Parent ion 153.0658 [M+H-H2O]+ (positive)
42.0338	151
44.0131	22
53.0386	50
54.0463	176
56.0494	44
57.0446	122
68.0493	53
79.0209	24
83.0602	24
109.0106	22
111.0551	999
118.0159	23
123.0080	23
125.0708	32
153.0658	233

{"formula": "C7H10N2O3", "fragments": "111.0551 C5H7N2O+, 54.0463 C4H6+, 42.0338 C2H4N+", "smiles": "CC1=NNC(=O)C1CCC(=O)O", "instrument": "Orbitrap ID-X, MSn scans merged into one pseudo-MS2", "collision_energy": "NCE 20/30/40/60 merged"}
